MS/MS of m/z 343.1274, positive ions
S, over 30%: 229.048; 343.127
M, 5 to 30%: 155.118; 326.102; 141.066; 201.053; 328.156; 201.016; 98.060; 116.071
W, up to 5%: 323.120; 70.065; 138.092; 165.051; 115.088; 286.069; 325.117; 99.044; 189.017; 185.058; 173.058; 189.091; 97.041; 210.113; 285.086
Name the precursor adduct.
[M+H]+
Formula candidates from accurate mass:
C16H17F3N2O3 (+2.9 ppm), C14H14F4N6 (-4.3 ppm), C10H20ClFN6O4 (-5.1 ppm); 76 CHNOPSFCl formulas within 10 ppm
Q: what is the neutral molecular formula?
C16H17F3N2O3
Parent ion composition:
C16H18F3N2O3+
Key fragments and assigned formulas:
326.102 C16H15F3NO3+; 323.120 C16H17F2N2O3+; 229.048 C11H8F3O2+; 201.053 C10H8F3O+; 201.016 C9H4F3O2+; 141.066 C6H9N2O2+; 98.060 C5H8NO+; 70.065 C4H8N+
Neutral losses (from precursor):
H3N (ammonia) to 326.102; FH (hydrogen fluoride) to 323.120
List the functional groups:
amide, lactam, benzene ring, trifluoromethyl
Can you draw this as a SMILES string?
c1(C(F)(F)F)ccc(OCC=C)c(C(=O)NC2CCC(=O)NC2)c1
Which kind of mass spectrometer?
Bruker timsTOF Pro 2
CE:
20 eV
CCS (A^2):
182.6
